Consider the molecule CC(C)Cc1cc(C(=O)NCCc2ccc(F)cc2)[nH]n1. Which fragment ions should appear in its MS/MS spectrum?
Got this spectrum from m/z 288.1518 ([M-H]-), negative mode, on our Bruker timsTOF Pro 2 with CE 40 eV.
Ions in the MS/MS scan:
123.092[100] = C7H11N2-
81.046[79] = C4H5N2-
166.098[30] = C8H12N3O-
107.062[19] = C6H7N2-
148.088[14] = C8H10N3-
80.038[8] = C4H4N2-
109.046[6] = C7H6F-
178.097[5] = C9H12N3O-
82.067[2]
CCS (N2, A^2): 177.2
